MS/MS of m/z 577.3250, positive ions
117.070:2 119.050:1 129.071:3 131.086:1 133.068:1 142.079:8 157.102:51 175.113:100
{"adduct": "[2M+H]+", "formula": "C15H20N4O2", "groups": "amide, benzene ring", "smiles": "CC(C)(C)Cc1ccccc1C(=O)NCc1n[nH]c(=O)[nH]1", "instrument": "Bruker timsTOF Pro 2", "collision_energy": "60 eV", "ccs": "240.3"}
